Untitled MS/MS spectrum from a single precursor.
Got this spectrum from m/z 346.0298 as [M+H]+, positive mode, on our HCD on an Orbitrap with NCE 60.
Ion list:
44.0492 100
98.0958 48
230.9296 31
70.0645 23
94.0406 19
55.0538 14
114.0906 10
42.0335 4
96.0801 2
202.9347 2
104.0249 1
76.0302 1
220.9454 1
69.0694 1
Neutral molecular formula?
C13H16INO2
Best-matching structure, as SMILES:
CN1CCC(OC(=O)c2ccccc2I)CC1
